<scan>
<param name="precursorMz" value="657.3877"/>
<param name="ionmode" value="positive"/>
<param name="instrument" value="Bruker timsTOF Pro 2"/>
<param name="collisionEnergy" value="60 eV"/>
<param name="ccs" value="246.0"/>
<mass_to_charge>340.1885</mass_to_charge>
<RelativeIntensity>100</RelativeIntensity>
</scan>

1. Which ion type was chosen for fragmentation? [2M+Na]+
2. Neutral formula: C19H27NO3
3. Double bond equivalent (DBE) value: 7
